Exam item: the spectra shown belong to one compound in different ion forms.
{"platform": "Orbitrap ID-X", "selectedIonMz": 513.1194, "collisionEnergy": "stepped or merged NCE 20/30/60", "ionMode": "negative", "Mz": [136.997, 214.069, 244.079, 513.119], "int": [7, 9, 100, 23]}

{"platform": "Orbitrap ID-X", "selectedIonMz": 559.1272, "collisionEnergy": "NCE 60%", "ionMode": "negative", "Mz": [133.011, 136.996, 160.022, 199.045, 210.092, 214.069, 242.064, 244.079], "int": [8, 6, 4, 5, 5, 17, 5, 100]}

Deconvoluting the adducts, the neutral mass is 514.1267 from 513.1194 as [M-H]-; 514.1290 from 559.1272 as [M+HCOO]-.
formula	C25H21F3N4O3S
fragments	from the [M+HCOO]- precursor, 242.064 C14H12NOS-, 136.996 C3F3N2O-
class	Organoheterocyclic compounds > Azoles > Oxadiazoles
smiles	O=C(NCC1(c2nc(-c3ccccc3)cs2)CCOCC1)c1cccc(-c2noc(C(F)(F)F)n2)c1
